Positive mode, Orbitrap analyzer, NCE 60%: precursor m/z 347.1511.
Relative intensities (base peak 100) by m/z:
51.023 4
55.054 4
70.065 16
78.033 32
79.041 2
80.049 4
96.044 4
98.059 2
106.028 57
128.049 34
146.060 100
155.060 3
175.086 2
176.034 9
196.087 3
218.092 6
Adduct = [M+H]+
Formula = C20H18N4O2
Smiles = O=C(NC1CCN(C(=O)c2ccncc2)C1)c1ccc2ccccc2n1
